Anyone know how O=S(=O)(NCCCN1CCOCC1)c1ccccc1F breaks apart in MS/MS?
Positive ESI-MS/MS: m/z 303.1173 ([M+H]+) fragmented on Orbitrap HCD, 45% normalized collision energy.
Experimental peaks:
[88.076:6] <C4H10NO+>
[100.076:67] <C5H10NO+>
[102.091:8] <C5H12NO+>
[128.107:34] <C7H14NO+>
[158.991:100] <C6H4FO2S+>
[188.018:72] <C7H7FNO2S+>
[216.049:16] <C9H11FNO2S+>
[303.118:33] <C13H20FN2O3S+>
